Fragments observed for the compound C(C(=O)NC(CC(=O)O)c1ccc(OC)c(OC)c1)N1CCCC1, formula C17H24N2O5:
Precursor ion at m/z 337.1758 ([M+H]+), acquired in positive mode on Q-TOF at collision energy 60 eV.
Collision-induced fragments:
77.0394; 0.13 C6H5+ | 79.0549; 0.06 C6H7+ | 84.0816; 0.51 C5H10N+ | 91.0551; 0.06 C7H7+ | 94.0424; 0.09 C6H6O+
96.0575; 0.13 C6H8O+ | 103.0548; 0.04 C8H7+ | 107.0497; 0.09 C7H7O+ | 108.0576; 0.28 C7H8O+ | 109.0293; 0.06
121.0655; 0.05 C8H9O+ | 124.0526; 0.51 C7H8O2+ | 135.0442; 0.04 C8H7O2+ | 139.0759; 1.00 C8H11O2+ | 149.0605; 0.05 C9H9O2+
167.0711; 0.06 C9H11O3+
Ion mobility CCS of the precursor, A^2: 188.6
